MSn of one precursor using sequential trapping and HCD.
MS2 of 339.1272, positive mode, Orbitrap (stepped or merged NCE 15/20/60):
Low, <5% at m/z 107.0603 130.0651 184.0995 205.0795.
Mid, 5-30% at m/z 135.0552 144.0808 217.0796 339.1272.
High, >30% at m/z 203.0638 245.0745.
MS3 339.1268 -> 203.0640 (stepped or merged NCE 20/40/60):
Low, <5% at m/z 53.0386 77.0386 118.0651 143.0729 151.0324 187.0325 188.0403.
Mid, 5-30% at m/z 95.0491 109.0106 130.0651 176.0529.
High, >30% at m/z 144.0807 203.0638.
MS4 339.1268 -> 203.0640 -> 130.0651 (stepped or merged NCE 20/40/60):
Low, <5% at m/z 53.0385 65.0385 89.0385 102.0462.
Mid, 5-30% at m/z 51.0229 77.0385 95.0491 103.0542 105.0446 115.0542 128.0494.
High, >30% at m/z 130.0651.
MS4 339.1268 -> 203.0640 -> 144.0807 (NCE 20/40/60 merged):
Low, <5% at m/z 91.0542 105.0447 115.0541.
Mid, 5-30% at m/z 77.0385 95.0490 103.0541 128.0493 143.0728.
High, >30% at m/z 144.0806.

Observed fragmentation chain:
C18H19N4OS+ -(C7H8N2O)-> C11H11N2S+ -(CHNS)-> C10H10N+
Adduct	[M+H]+
Formula	C18H18N4OS
Name	2-[(4,5-dimethyl-1-phenyl-1H-imidazol-2-yl)sulfanyl]-N-(2-pyridinyl)acetamide
Smiles	Cc1nc(SCC(=O)Nc2ccccn2)n(-c2ccccc2)c1C
